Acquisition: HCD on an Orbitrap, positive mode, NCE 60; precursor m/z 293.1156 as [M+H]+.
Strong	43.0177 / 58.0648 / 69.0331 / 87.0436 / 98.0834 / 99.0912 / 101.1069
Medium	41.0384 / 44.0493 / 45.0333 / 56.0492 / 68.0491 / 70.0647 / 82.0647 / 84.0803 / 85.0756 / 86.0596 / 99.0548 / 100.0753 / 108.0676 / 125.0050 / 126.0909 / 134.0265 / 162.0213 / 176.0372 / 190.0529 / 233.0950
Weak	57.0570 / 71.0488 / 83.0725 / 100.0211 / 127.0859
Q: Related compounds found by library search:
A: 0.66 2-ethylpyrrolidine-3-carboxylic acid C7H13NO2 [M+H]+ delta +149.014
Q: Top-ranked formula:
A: C11H20N2O5S
Q: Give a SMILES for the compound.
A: CC(=O)N1CCCN(S(=O)(=O)CCCC(=O)O)CC1
